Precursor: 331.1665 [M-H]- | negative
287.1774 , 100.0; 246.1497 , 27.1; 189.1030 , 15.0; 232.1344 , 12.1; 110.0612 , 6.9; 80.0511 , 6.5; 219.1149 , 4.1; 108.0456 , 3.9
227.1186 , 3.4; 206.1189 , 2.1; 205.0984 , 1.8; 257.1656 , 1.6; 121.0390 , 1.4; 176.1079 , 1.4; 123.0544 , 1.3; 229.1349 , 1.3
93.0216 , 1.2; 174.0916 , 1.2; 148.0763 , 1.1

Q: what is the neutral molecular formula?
C18H24N2O4
The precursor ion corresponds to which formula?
C18H23N2O4-
Major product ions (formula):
287.1774 C17H23N2O2-, 227.1186 C14H15N2O-, 219.1149 C12H15N2O2-, 189.1030 C11H13N2O-, 110.0612 C6H8NO-, 108.0456 C6H6NO-, 80.0511 C5H6N-
Substructure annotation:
carboxylic acid; amide; pyrrolidine
SMILES:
Cn1c(C(=O)O)ccc1C(=O)N1CC2(CCOCC2)C2CCCC21
Instrument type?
Bruker timsTOF Pro 2
Which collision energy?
40 eV
Collision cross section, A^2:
189.0
